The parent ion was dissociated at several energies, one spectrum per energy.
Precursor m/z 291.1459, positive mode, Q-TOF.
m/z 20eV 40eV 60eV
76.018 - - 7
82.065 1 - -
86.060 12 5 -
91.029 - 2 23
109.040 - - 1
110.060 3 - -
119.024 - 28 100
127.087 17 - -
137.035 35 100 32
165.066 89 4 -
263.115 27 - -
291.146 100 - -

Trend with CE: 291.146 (C14H19N4O3+) dominant early, 119.024 (C6H3N2O+) dominant late.
Q: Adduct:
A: [M+H]+
Q: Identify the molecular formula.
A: C14H18N4O3
Q: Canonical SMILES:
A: CCOc1ccc(NC(=O)N(C)c2c(C)noc2C)cn1
